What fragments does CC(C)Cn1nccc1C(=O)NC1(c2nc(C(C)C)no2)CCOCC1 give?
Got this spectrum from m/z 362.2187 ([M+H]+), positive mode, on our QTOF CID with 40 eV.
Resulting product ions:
| m/z | rel. int. | ion |
|---|---|---|
| 70.066 | 25 | C4H8N+ |
| 78.035 | 124 | C5H4N+ |
| 80.050 | 26 | C5H6N+ |
| 82.066 | 514 | C5H8N+ |
| 83.050 | 59 | C5H7O+ |
| 95.025 | 999 | C4H3N2O+ |
| 95.061 | 180 | C5H7N2+ |
| 98.061 | 33 | C5H8NO+ |
| 100.076 | 134 | C5H10NO+ |
| 111.045 | 67 | C6H7O2+ |
| 112.051 | 120 | C4H6N3O+ |
| 123.056 | 890 | C6H7N2O+ |
| 164.082 | 131 | C8H10N3O+ |
| 165.103 | 164 | C9H13N2O+ |
| 176.083 | 442 | C9H10N3O+ |
| 194.094 | 98 | C9H12N3O2+ |
| 195.114 | 174 | C10H15N2O2+ |
| 250.157 | 27 |  |
CCS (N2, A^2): 192.6
